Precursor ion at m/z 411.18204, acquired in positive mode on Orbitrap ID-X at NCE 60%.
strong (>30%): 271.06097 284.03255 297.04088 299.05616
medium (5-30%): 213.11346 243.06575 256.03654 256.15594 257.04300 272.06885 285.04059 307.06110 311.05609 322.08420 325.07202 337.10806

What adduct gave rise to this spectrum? [M+H-H2O]+. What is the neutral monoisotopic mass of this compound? 428.1835. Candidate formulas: C15H31ClFN6O3P (-3.4 ppm), C24H28O7 (+4.3 ppm), C12H29ClN10O3S (+4.7 ppm), C17H29ClN8OS (-4.7 ppm); 76 CHNOPSFCl formulas within 5 ppm. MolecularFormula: C24H28O7. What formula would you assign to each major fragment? 307.06110 C18H11O5+, 299.05616 C16H11O6+, 297.04088 C16H9O6+, 284.03255 C15H8O6+, 271.06097 C15H11O5+. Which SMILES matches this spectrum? COc1c(O)cc2oc3cc(O)c(CC=C(C)C)c(O)c3c(=O)c2c1CCC(C)(C)O. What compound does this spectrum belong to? Garcinone d.
